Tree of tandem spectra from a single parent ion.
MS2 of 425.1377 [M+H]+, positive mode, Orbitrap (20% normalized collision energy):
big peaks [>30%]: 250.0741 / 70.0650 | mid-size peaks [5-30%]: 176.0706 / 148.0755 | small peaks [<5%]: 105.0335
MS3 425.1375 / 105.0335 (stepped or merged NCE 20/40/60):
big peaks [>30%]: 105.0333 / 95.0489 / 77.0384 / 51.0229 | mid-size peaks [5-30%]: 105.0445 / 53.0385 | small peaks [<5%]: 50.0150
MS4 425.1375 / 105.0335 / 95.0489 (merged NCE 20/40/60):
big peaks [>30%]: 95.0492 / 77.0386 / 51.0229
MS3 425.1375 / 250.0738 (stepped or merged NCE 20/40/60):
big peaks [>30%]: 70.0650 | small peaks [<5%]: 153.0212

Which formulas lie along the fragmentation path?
C22H22ClN4O3+, minus C15H17ClN4O2 gives C7H5O+
C22H22ClN4O3+, minus C10H9NO2 gives C12H13ClN3O+
1. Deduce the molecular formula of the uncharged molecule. C22H21ClN4O3
2. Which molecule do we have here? N-(1-{2-[3-(3-CHLOROPHENYL)-1,2,4-OXADIAZOL-5-YL]PYRROLIDIN-1-YL}-1-OXOPROPAN-2-YL)BENZAMIDE
3. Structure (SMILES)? CC(NC(=O)c1ccccc1)C(=O)N1CCCC1c1nc(-c2cccc(Cl)c2)no1
